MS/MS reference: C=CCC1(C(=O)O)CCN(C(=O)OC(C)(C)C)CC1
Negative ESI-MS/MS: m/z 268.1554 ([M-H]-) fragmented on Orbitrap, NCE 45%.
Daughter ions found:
168.1021 [72.1] 73.0652 [100.0](C4H9O-) 57.0340 [50.6](C3H5O-)
